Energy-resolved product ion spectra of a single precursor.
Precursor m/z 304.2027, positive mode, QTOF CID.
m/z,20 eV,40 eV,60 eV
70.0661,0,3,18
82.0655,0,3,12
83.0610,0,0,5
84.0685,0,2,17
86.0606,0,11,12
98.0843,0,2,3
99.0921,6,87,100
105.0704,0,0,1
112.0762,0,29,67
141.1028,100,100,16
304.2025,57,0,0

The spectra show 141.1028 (C7H13N2O+) as the strongest signal at low energy, with 99.0921 (C5H11N2+) taking its place at high energy.
adduct: [M+H]+
fragments: 141.1028 C7H13N2O+, 112.0762 C6H10NO+, 99.0921 C5H11N2+, 86.0606 C4H8NO+, 84.0685 C4H8N2+, 82.0655 C5H8N+, 70.0661 C4H8N+
formula: C17H25N3O2
smiles: CC(=O)N1CCN(CCC(=O)Nc2cccc(C)c2C)CC1
name: 3-(4-acetylpiperazin-1-yl)-N-(2,3-dimethylphenyl)propanamide
